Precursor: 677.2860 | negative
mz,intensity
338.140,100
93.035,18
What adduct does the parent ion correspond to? [2M-H]-. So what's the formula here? C20H21NO4. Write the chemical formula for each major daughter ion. 338.140 C20H20NO4-, 93.035 C6H5O-. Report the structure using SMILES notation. O=C(O)C1CCCN(C(=O)c2ccccc2COc2ccccc2)C1. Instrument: Bruker timsTOF Pro 2. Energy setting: 40 eV. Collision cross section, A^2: 255.0.
